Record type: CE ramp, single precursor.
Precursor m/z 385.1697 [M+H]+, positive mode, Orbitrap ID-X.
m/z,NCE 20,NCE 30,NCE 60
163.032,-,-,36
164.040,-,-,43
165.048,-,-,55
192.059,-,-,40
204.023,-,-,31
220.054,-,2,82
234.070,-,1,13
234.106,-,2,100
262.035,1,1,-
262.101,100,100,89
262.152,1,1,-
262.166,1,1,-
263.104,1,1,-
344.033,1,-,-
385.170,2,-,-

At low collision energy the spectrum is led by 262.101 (C13H16N3OS+); at high energy, 234.106 (C12H16N3S+) takes over.
{"fragments": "262.101 C13H16N3OS+, 234.106 C12H16N3S+, 234.070 C11H12N3OS+, 220.054 C10H10N3OS+, 192.059 C9H10N3S+, 164.040 C8H8N2S+, 163.032 C8H7N2S+", "formula": "C20H24N4O2S", "smiles": "COc1ccccc1NC(=O)CSc1nnc2c(n1)C1(C)CCC2C1(C)C"}
